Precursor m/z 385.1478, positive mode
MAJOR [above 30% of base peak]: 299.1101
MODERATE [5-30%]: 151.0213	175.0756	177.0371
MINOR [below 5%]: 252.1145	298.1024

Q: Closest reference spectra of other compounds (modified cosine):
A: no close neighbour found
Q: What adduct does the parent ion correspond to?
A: [M+H]+
Q: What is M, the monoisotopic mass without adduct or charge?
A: 384.1395
Q: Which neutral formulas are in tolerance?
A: C19H25FO5S (-0.4 ppm), C23H20N4S (-0.9 ppm), C22H24O4S (+2.6 ppm); 63 CHNOPSFCl formulas within 5 ppm
Q: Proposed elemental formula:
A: C22H24O4S
Q: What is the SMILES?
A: CSc1ccc(C(=O)C=Cc2cc(C)c(OC(C)(C)C(=O)O)c(C)c2)cc1
Q: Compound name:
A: Elafibranor
Q: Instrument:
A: Orbitrap ID-X
Q: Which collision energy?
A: 30% (normalized)
